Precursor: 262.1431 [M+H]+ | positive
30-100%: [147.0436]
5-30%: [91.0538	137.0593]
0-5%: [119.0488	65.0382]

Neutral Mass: 261.1365
Candidate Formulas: C10H20ClN5O (+0.7 ppm), C9H20N5O2P (+1.4 ppm), C15H19NO3 (-2.6 ppm), C8H16FN7O2 (+3.3 ppm); 6 CHNOPSFCl formulas within 5 ppm
Formula: C15H19NO3
Fragments: 147.0436 C9H7O2+; 91.0538 C7H7+
Diagnostic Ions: 91.0538 = benzyl/tropylium
Smiles: CC1(O)CCCN(C(=O)c2ccc3c(c2)CCO3)C1
Instrument: Orbitrap ID-X
Collision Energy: NCE 60%
